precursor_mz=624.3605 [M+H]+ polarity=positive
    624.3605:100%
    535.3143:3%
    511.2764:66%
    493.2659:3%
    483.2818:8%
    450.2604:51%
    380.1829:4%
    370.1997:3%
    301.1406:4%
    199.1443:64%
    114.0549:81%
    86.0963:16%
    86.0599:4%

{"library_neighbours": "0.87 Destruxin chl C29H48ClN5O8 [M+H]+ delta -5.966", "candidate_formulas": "C33H52Cl2FN5O (-0.1 ppm), C30H49N5O9 (+0.3 ppm), C22H53N7O11S (+1.4 ppm); 172 CHNOPSFCl formulas within 5 ppm", "formula": "C30H49N5O9", "fragments": "535.3143 C27H43N4O7+; 493.2659 C24H37N4O7+; 86.0963 C5H12N+", "diagnostic_ions": "86.0963 = leucine/isoleucine immonium", "rdbe": "9", "groups": "carboxylic acid, lactone, lactam, pyrrolidine", "smiles": "C(C)(CC1OC(=O)CCNC(=O)C(C)N(C)C(=O)C(C(C)C)N(C)C(=O)C(C(C)CC)NC(=O)C2CCCN2C1=O)C(=O)O", "name": "Destruxin D", "main_family": "Clavicipitaceae", "instrument": "Orbitrap ID-X", "collision_energy": "NCE 20%"}
